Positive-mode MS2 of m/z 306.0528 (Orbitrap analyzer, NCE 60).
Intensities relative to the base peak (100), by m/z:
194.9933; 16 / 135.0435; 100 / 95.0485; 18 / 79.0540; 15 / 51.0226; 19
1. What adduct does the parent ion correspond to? [M+H]+
2. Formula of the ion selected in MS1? C15H13ClNO4+
3. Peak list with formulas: 135.0435 C8H7O2+, 95.0485 C6H7O+, 79.0540 C6H7+
4. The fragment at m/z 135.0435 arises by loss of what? C7H6ClNO2
5. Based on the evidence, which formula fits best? C15H12ClNO4
6. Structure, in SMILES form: O=C(O)c1cc(NCc2ccc3c(c2)OCO3)ccc1Cl
